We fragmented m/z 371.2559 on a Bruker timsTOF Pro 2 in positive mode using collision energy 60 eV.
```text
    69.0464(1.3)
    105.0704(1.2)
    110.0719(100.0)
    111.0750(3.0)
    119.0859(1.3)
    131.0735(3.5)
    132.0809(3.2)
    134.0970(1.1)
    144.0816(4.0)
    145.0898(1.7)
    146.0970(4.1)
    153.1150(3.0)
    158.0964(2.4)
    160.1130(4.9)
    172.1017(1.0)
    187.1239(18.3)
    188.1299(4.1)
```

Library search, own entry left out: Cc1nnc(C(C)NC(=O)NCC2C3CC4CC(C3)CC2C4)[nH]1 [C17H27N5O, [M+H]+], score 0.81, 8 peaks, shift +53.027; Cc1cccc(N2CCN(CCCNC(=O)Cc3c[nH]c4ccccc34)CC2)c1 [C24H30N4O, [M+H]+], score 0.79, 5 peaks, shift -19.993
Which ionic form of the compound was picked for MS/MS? [M+H]+
Monoisotopic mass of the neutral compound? 370.2481
Candidate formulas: C20H30N6O (+1.4 ppm), C16H35FN2O6 (+1.9 ppm), C13H35N6O4P (+7.8 ppm), C19H37F3OS (-8.4 ppm); 28 CHNOPSFCl formulas within 10 ppm
Formula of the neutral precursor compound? C20H30N6O
Formula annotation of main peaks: 187.1239 C12H15N2+; 160.1130 C11H14N+; 110.0719 C5H8N3+
Give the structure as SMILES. Cc1cccc(N2CCN(C(=O)CN(C)Cc3nnc(C)n3C)CC2)c1C
